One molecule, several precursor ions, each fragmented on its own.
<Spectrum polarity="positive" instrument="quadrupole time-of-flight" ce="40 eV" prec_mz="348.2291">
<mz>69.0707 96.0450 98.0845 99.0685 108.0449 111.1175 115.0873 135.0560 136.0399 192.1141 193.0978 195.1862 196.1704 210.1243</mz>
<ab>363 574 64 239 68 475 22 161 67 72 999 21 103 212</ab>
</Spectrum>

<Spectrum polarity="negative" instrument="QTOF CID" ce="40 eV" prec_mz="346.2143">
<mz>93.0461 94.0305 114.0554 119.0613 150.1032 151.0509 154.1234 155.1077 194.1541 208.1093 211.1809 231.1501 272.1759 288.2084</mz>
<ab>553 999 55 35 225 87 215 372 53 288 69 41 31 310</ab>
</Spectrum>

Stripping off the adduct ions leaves 347.2218 from 348.2291 as [M+H]+, 347.2216 from 346.2143 as [M-H]-.
From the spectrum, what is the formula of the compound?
C19H29N3O3
Major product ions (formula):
from the [M-H]- precursor, 288.2084 C17H26N3O-, 208.1093 C10H14N3O2-, 150.1032 C8H12N3-, 94.0305 C5H4NO-, 93.0461 C5H5N2-
State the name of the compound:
N-[(2R)-1-[(4,4-dimethylcyclohexyl)formamido]propan-2-yl]-2-(pyridin-3-yloxy)acetamide
SMILES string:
CC(CNC(=O)C1CCC(C)(C)CC1)NC(=O)COc1cccnc1
